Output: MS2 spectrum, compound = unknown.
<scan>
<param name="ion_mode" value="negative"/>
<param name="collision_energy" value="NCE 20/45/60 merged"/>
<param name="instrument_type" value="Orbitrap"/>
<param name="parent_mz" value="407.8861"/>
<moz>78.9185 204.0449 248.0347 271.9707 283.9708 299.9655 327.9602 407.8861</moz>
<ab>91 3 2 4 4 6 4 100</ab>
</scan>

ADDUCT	[M-H]-
FORMULA	C15H9Br2NO3
SMILES	O=C1Nc2ccc(Br)cc2C1=Cc1cc(O)c(O)c(Br)c1
NAME	LC3-mHTT-IN-AN1
